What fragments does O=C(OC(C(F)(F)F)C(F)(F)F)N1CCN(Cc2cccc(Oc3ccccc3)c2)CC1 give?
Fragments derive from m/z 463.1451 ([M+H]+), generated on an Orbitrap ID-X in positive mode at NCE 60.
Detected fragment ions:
strong (>30%): 183.0804 [C13H11O+]
medium (5-30%): 129.0696 [C10H9+] 153.0697 [C12H9+] 154.0774 [C12H10+] 155.0853 [C12H11+] 165.0698 [C13H9+] 168.0569 [C12H8O+] 182.0727 [C13H10O+]
weak (<5%): 115.0539 [C9H7+] 181.0649 [C13H9O+]
